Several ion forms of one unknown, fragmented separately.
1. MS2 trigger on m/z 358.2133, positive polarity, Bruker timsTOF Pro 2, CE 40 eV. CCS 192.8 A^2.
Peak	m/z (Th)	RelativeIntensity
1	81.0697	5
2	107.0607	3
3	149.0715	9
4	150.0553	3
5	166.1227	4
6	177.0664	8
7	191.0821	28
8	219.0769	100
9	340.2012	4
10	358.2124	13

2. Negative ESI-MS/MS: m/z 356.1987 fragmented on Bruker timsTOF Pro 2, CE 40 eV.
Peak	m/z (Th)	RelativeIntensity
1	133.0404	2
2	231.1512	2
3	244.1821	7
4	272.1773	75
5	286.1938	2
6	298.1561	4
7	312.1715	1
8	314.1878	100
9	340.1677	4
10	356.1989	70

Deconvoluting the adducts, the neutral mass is 357.2060 from 358.2133 as [M+H]+, 357.2060 from 356.1987 as [M-H]-.
Formula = C20H27N3O3
Fragments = from the [M-H]- precursor, 340.1677 C19H22N3O3-; 314.1878 C18H24N3O2-; 298.1561 C17H20N3O2-; 272.1773 C16H22N3O-; 244.1821 C15H22N3-
Smiles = CC(=O)Nc1cc(NC(C)=O)cc(C(=O)N2CCC3CCCCC3C2)c1
